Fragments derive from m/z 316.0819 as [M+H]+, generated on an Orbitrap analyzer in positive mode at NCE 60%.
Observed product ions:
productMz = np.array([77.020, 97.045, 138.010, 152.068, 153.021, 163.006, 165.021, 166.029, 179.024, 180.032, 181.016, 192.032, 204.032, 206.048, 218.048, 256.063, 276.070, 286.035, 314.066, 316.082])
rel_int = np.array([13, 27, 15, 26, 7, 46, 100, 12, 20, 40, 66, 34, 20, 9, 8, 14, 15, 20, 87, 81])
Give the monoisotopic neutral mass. 315.0750
Top-ranked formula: C14H13ClF3N3
Enter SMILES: FC(F)(F)C1CCN(c2cnc3cc(Cl)ccc3n2)CC1
